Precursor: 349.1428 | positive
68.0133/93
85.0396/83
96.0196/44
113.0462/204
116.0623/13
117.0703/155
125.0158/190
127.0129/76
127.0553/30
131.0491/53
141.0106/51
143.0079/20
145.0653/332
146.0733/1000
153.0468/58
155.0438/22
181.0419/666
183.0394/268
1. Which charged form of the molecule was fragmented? [M+H]+
2. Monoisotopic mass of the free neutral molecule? 348.1353
3. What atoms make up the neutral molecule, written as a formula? C17H21ClN4O2
4. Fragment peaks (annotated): 181.0419 C10H10ClO+; 153.0468 C9H10Cl+; 145.0653 C10H9O+; 131.0491 C9H7O+; 125.0158 C7H6Cl+; 117.0703 C9H9+; 113.0462 C3H5N4O+; 68.0133 C3H2NO+
5. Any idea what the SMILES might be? c12cccc(Cl)c1OCCCC2NC(=O)c1cn(C(C)(C)C)nn1
6. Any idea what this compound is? 1-tert-butyl-N-(9-chloro-2,3,4,5-tetrahydro-1-benzoxepin-5-yl)-1H-1,2,3-triazole-4-carboxamide
7. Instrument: Bruker timsTOF Pro 2
8. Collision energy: 40 eV
9. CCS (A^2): 186.0
